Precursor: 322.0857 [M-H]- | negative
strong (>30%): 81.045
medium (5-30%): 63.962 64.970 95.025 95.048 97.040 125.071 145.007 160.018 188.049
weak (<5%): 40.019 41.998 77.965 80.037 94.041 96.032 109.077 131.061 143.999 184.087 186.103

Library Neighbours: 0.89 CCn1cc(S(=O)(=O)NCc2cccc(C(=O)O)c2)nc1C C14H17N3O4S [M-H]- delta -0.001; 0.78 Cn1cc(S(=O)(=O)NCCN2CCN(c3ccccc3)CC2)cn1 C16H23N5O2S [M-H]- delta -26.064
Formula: C14H17N3O4S
Fragments: 145.007 C4H5N2O2S-, 81.045 C4H5N2-, 63.962 O2S-
Groups: carboxylic acid, sulfonamide, benzene ring, imidazole
Smiles: CCn1cc(S(=O)(=O)NCc2ccc(C(=O)O)cc2)nc1C
Instrument: Orbitrap ID-X
Collision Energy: NCE 60
